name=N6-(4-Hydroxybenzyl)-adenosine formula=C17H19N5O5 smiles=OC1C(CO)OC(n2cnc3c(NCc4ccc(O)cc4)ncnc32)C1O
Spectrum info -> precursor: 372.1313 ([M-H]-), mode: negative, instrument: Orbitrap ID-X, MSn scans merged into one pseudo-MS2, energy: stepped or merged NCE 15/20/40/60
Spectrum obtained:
- Strong (> 30 %): 134.0470 [C5H4N5-] 266.0885 [C10H12N5O4-]
- Medium (5–30 %): 107.0363
